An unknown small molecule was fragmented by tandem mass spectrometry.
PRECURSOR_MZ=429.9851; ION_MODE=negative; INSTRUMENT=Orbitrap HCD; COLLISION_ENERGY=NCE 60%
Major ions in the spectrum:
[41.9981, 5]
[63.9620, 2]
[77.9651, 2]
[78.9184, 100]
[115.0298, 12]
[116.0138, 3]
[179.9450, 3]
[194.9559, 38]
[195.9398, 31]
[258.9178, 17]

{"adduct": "[M-H]-", "formula": "C18H14BrN3O3S", "groups": "amide; nitrile; sulfonamide; benzene ring; indole; aryl bromide", "smiles": "Cc1cccc2c(CC(=O)NS(=O)(=O)c3cc(Br)cc(C#N)c3)c[nH]c12"}
